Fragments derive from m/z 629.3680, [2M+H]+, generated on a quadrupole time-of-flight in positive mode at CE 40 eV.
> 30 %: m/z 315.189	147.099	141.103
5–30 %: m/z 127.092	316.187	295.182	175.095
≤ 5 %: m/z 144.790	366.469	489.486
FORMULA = C16H24F2N2O2
FRAGMENTS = 295.182 C16H24FN2O2+; 175.095 C9H13F2O+; 147.099 C8H13F2+; 141.103 C7H13N2O+; 127.092 C8H12F+
NAME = (4aR,7aS)-1-(1-ethyl-4,4-difluorocyclohexanecarbonyl)-octahydro-1H-pyrrolo[3,4-b]pyridin-5-one
SMILES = CCC1(C(=O)N2CCCC3C(=O)NCC32)CCC(F)(F)CC1
